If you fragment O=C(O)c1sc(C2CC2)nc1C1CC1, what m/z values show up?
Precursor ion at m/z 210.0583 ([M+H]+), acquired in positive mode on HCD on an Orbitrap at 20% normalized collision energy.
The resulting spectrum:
strong (>30%): 210.0584 [C10H12NO2S+]
medium (5-30%): 164.0528 [C9H10NS+] 182.0271 [C8H8NO2S+] 192.0478 [C10H10NOS+]
weak (<5%): 97.0106 125.0054 140.0528 [C7H10NS+] 182.0637 [C9H12NOS+]
